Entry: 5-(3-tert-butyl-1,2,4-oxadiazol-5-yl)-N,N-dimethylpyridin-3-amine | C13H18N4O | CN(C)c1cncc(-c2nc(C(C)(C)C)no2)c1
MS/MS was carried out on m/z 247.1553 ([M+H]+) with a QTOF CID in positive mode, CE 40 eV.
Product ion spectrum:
94.066,0.161|107.061,0.261 (C6H7N2+)|121.076,0.787 (C7H9N2+)|122.084,0.629 (C7H10N2+)|123.092,0.280 (C7H11N2+)|148.087,0.289|175.062,0.330 (C8H7N4O+)|191.093,1.000 (C9H11N4O+)
